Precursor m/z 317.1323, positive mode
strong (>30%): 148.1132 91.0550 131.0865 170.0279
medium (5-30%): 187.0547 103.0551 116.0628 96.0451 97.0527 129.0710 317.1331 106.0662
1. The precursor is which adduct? [M+H]+
2. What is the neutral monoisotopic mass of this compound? 316.1245
3. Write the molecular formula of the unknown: C17H20N2O2S
4. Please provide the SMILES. Cc1cc(CSCC(=O)NCC2(c3ccccc3)CC2)on1
5. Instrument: Bruker timsTOF Pro 2
6. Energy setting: stepped 20/40/60 eV
7. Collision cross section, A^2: 172.1
